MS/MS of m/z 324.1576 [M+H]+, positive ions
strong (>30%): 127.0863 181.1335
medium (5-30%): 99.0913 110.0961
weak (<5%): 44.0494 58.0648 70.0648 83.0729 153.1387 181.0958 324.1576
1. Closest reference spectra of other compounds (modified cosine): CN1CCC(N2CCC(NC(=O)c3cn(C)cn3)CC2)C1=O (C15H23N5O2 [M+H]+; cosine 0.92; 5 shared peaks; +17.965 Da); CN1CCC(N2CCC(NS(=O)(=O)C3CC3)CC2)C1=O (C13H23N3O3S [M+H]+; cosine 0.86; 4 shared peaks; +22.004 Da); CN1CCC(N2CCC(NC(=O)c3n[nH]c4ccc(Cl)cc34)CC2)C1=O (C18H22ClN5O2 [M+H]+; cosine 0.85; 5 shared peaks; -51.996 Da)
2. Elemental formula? C15H22ClN5O
3. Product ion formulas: 181.1335 C10H17N2O+, 127.0863 C6H11N2O+, 110.0961 C7H12N+, 99.0913 C5H11N2+
4. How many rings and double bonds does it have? 7
5. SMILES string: N1(C)CCC(N2CCC(N(C)c3ncc(Cl)cn3)CC2)C1=O
6. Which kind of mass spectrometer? Orbitrap ID-X
7. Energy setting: NCE 30%
